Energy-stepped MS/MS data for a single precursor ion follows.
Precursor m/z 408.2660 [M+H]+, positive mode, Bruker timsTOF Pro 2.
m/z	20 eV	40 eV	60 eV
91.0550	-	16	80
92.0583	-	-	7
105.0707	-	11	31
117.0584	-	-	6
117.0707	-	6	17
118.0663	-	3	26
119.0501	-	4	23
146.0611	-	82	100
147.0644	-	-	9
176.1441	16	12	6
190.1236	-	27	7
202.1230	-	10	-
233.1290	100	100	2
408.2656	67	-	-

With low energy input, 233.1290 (C13H17N2O2+) is the prominent product ion; with high energy input, 146.0611 (C9H8NO+) is.
Q: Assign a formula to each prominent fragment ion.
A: 233.1290 C13H17N2O2+; 190.1236 C12H16NO+; 176.1441 C12H18N+; 146.0611 C9H8NO+; 119.0501 C8H7O+; 118.0663 C8H8N+; 117.0707 C9H9+; 105.0707 C8H9+
Q: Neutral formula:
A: C25H33N3O2
Q: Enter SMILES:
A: O=C(NCc1ccccc1CN1CCOCC1)N1CCC(Cc2ccccc2)CC1
Q: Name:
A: 4-benzyl-N-({2-[(morpholin-4-yl)methyl]phenyl}methyl)piperidine-1-carboxamide
